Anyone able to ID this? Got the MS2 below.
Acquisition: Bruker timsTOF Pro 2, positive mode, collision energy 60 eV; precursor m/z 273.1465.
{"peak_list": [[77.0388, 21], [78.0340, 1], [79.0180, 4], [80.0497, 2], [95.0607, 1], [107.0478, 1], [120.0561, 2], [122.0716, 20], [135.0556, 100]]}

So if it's [M+H]+, the molecule itself is 273.1465 - 1.0073 = 272.1392 Da.
There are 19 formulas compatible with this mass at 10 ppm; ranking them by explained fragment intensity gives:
C10H17FN6O2 -1.8 ppm, 100%
C13H16N6O +2.4 ppm, 100%
C11H21N4O2P -3.6 ppm, 100%
C10H20N6OS -9.9 ppm, 100%
C12H20N2O5 +7.4 ppm, 35%
Parsimony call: C13H16N6O (+2.4 ppm, RDBE 9) beats C10H17FN6O2, which covers the fragments equally but needs more heteroatom kinds.
Key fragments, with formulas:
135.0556 C7H7N2O+, loss of C6H10N4
122.0716 C6H8N3+, loss of C7H9N3O
79.0180 C5H3O+, loss of C8H14N6
Note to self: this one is O=C(NC1CCCn2ncnc21)c1cc2n(n1)CCC2, C13H16N6O.
